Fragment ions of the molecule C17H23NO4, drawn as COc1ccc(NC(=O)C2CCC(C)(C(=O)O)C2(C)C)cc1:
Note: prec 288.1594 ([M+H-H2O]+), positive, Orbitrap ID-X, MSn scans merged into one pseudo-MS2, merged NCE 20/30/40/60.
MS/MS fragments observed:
mass = 41.039; 52.031; 55.054; 65.038; 69.070; 95.049; 111.116; 122.060; 150.055; 260.164; 288.159
int = 10; 6; 17; 4; 42; 16; 60; 100; 13; 63; 43
